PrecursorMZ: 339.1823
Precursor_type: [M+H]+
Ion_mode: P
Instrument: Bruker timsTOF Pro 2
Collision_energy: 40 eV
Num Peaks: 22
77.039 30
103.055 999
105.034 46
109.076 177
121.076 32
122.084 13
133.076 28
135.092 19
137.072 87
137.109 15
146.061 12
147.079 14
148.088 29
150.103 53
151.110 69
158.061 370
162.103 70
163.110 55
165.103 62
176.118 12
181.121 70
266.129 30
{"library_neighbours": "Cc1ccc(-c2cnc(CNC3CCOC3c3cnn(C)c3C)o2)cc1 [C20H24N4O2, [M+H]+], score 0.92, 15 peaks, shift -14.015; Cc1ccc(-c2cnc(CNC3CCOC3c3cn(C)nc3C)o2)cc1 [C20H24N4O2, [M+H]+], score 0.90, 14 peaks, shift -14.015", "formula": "C19H22N4O2", "precursor_ion": "C19H23N4O2+", "diagnostic_ions": "77.039 = phenyl", "smiles": "Cc1nn(C)cc1C1OCCC1NCc1ncc(-c2ccccc2)o1"}
